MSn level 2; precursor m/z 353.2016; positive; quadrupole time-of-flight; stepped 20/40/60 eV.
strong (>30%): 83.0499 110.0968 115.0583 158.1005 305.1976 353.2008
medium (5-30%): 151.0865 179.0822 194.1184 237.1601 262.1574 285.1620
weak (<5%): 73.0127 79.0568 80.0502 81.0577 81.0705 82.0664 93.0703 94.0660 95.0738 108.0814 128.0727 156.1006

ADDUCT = [M+H]+
CANDIDATE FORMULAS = C15H33N2O3PS (-1.8 ppm), C17H28N4O2S (+2.9 ppm), C14H32N4O2S2 (-6.7 ppm), C14H30Cl2N6 (+9.7 ppm); 36 CHNOPSFCl formulas within 10 ppm
FORMULA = C17H28N4O2S
PRECURSOR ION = C17H29N4O2S+
FRAGMENTS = 305.1976 C16H25N4O2+; 158.1005 C8H16NS+; 115.0583 C6H11S+; 110.0968 C7H12N+; 83.0499 C5H7O+
GROUPS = amide, tertiary amine, thioether, piperidine, pyrazole
SMILES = CSC1(CNC(=O)C2OCCC2Cn2cccn2)CCN(C)CC1
